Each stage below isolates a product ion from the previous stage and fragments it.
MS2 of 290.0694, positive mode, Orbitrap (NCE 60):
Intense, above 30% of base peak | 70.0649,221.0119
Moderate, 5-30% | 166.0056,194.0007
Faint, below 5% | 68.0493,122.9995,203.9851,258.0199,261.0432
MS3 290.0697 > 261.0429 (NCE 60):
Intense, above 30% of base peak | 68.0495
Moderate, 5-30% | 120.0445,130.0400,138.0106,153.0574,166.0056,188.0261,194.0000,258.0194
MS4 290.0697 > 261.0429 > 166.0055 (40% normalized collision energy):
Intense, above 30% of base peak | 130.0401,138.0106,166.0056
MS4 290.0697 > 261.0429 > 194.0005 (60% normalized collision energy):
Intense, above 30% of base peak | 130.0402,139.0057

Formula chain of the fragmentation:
C14H13ClN3O2+ -(CH3N)-> C13H10ClN2O2+
Q: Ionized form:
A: [M+H]+
Q: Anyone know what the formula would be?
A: C14H12ClN3O2
Q: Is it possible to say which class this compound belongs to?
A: Organoheterocyclic compounds / Benzofurans
Q: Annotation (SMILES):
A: O=c1nc(C2CCCN2)[nH]c2c1oc1ccc(Cl)cc12
